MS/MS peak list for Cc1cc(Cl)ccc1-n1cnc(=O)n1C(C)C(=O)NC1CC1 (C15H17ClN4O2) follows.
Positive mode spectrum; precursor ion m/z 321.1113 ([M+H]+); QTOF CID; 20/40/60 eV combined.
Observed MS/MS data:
ProductMz	Rel. Int.	annotation
84.082	0.13	C5H10N+
104.050	0.03
112.076	0.02	C6H10NO+
125.016	0.05	C7H6Cl+
131.061	0.09
132.069	0.12
140.027	0.05
150.011	0.03
151.018	0.02
152.023	0.06
167.038	0.18
210.044	0.80	C9H9ClN3O+
236.059	1.00	C11H11ClN3O+
264.054	0.17	C12H11ClN3O2+
321.112	0.23	C15H18ClN4O2+
